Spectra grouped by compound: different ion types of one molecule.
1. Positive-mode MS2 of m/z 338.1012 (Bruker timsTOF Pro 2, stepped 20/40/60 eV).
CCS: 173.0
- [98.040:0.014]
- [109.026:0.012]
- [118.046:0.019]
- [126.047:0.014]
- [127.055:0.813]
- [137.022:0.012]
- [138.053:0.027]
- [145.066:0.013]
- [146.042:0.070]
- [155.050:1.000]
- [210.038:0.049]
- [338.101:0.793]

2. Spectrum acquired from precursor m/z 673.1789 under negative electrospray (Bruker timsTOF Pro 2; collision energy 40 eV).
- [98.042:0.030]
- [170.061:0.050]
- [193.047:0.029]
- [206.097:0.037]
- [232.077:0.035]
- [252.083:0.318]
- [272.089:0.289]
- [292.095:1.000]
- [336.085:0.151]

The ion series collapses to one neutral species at 337.0939 from 338.1012 as [M+H]+, 337.0931 from 673.1789 as [2M-H]-.
Formula	C17H14F3NO3
Fragments	from the [M+H]+ precursor, 210.038 C7H7F3NO3+, 127.055 C10H7+
Smiles	O=C(c1ccc2ccccc2c1)N1CCC(C(=O)O)(C(F)(F)F)C1
Name	1-(naphthalene-2-carbonyl)-3-(trifluoromethyl)pyrrolidine-3-carboxylic acid
